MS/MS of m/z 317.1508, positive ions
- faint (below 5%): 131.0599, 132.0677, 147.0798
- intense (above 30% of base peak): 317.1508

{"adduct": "[M+H]+", "formula": "C18H16N6", "precursor_ion": "C18H17N6+", "fragments": "132.0677 C8H8N2+", "smiles": "c1ccnc2nc(C3CCN(c4nccc(C#N)n4)CC3)ccc12", "name": "2-[4-(1,8-naphthyridin-2-yl)piperidin-1-yl]pyrimidine-4-carbonitrile", "instrument": "Orbitrap ID-X", "collision_energy": "20% (normalized)"}
